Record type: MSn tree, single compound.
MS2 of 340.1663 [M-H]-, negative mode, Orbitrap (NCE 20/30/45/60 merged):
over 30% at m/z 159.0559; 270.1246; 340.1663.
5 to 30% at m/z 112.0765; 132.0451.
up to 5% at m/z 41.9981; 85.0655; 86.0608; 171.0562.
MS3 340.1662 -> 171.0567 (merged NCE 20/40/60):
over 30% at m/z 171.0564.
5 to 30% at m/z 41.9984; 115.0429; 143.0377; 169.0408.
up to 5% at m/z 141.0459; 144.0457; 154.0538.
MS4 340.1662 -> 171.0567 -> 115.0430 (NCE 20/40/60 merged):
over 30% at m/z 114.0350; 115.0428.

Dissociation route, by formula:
C19H22N3O3- -(C9H15NO2)-> C10H7N2O- -(C2H2NO)-> C8H5N-
formula: C19H23N3O3
smiles: CCCC(=O)N1CCCC(C(=O)Nc2cccc3c(=O)[nH]ccc23)C1
